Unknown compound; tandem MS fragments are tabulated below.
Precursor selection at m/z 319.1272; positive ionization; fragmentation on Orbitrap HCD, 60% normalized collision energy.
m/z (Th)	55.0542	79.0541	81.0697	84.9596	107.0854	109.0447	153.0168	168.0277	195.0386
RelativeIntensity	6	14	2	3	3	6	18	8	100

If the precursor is [M+H]+, then M = 319.1272 - 1.0073 = 318.1199 Da.
Of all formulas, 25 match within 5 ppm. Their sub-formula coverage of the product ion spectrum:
C9H15FN8O4 -0.3 ppm, 98%
C17H19FN2OS -0.9 ppm, 98%
C10H16F2N8S +3.9 ppm, 98%
C14H20F2N2O2S -4.5 ppm, 98%
Coverage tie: C17H19FN2OS and C9H15FN8O4. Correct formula C17H19FN2OS, mass error -0.9 ppm, RDBE 9.
The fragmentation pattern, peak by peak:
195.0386 C9H8FN2S+, loss of C8H12O
109.0447 C7H6F+, loss of C10H14N2OS; fluorobenzyl
79.0541 C6H7+, loss of C11H13FN2OS
55.0542 C4H7+, loss of C13H13FN2OS
Annotated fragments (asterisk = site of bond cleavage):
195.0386 *Nc1nc(-c2ccc(F)cc2)cs1
79.0541 *c1ccc(*)cc1
55.0542 *CCCC*
Verdict: O=C(CCC1CCCC1)Nc1nc(-c2ccc(F)cc2)cs1 (formula C17H19FN2OS).
